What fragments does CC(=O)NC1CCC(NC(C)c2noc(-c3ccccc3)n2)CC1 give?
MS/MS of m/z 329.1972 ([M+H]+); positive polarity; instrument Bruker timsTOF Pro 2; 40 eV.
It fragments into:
# W [up to 5%]
77.0395 [C6H5+]
# M [5 to 30%]
79.0551 [C6H7+]; 105.0340 [C7H5O+]; 141.1393 [C8H17N2+]
# S [over 30%]
81.0706 [C6H9+]; 98.0970 [C6H12N+]; 124.1126 [C8H14N+]; 140.1078 [C8H14NO+]; 183.1502 [C10H19N2O+]
Collision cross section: 183.2
